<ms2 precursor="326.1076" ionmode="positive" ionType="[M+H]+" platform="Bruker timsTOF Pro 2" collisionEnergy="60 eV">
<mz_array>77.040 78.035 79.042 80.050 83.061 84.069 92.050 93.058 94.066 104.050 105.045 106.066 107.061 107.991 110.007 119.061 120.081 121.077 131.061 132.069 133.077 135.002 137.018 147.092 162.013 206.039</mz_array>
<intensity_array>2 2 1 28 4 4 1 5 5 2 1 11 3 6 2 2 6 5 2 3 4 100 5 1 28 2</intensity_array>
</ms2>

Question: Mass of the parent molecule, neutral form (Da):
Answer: 325.0997
Question: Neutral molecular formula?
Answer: C16H15N5OS
Question: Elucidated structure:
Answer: O=C(c1ncnc2ccsc12)N1CCNC(c2ccncc2)C1
